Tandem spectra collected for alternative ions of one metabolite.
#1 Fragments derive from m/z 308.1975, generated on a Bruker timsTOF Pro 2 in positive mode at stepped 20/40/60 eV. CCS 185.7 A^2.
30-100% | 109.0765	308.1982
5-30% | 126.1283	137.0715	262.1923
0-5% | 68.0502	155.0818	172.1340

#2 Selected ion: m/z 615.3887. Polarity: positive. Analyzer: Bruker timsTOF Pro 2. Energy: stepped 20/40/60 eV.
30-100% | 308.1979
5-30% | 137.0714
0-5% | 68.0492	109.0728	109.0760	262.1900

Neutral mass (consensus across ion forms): 307.1902 from 308.1975 as [M+H]+; 307.1907 from 615.3887 as [2M+H]+
1. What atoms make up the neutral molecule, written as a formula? C16H25N3O3
2. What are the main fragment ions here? from the [2M+H]+ precursor, 308.1979 C16H26N3O3+; 262.1900 C15H24N3O+; 137.0714 C7H9N2O+; 109.0760 C6H9N2+
3. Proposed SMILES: Cc1n[nH]c(C)c1CC(=O)NC(CC1CCCCC1)C(=O)O
